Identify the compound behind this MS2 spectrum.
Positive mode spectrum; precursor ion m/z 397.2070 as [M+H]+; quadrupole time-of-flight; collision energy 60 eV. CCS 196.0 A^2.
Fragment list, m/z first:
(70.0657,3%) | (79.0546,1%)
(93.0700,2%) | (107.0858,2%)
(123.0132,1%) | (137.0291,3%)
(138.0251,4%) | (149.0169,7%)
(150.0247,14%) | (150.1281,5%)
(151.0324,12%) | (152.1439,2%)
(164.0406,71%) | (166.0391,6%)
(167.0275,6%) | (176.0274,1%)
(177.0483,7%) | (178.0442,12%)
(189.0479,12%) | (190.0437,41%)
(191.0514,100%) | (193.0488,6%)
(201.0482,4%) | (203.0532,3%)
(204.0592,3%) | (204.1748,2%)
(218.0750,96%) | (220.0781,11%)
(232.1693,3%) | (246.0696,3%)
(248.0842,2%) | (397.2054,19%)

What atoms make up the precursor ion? C22H29N4OS+
Looking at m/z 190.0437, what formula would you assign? C9H8N3S+
Identify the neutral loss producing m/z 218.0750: C11H17NO
Assigned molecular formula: C22H28N4OS
Candidate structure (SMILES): Cc1cc2c(N3CCCC3C(=O)N3CC4C5CCC(C5)C4(C)C3)ncnc2s1
